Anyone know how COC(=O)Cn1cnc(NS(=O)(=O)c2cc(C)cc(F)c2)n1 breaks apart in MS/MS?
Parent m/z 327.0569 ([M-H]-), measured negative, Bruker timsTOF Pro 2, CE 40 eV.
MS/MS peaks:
below 5%	66.0097; 134.0405; 176.0619; 188.0184; 267.0337
5-30%	89.0392; 125.0403; 149.0517; 189.0582; 203.0739; 253.0203; 254.0282
above 30% of base peak	109.0462; 173.0078; 190.0664; 213.0148
